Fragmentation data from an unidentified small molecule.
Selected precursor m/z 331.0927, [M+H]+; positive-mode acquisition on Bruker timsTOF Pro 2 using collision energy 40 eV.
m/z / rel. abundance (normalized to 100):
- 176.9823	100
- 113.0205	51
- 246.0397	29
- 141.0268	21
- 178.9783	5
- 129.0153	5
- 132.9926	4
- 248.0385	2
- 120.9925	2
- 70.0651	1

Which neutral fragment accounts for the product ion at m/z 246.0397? C4H7NO. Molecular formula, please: C14H16F2N2O3S. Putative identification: N-cyclopropyl-1-(2,3-difluorobenzenesulfonyl)pyrrolidine-2-carboxamide. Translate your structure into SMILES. O=C(NC1CC1)C1CCCN1S(=O)(=O)c1cccc(F)c1F.
